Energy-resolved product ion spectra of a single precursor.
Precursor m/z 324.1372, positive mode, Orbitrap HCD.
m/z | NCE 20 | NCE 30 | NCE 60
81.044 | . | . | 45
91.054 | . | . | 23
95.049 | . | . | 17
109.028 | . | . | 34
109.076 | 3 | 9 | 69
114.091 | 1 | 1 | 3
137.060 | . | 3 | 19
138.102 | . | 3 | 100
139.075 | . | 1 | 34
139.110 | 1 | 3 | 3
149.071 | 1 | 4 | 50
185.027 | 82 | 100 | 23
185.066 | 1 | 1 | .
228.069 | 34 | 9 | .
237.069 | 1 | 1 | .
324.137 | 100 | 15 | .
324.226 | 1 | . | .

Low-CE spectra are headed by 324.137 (C15H22N3O3S+); high-CE spectra are headed by 138.102 (C7H12N3+).
1. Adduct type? [M+H]+
2. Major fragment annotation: 228.069 C10H14NO3S+, 185.027 C8H9O3S+, 138.102 C7H12N3+, 109.076 C6H9N2+, 95.049 C6H7O+, 91.054 C7H7+, 81.044 C4H5N2+
3. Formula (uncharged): C15H21N3O3S
4. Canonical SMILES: CCOc1ccc(S(=O)(=O)N(C)Cc2cnn(CC)c2)cc1
